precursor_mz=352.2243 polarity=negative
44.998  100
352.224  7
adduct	[M+HCOO]-
formula	C17H29N3O2
smiles	CC1CN(C(=O)NC2CCC3CCCCC3C2)CC1C(N)=O
instrument	Orbitrap ID-X
collision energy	NCE 15%
